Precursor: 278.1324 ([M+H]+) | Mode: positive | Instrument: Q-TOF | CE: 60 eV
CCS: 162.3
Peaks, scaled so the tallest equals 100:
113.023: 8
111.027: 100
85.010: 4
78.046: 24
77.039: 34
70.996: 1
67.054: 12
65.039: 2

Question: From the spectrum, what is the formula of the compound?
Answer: C14H19N3OS
Question: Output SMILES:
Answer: n1oc(C2CCN(Cc3ccc(C)s3)CC2)nc1C
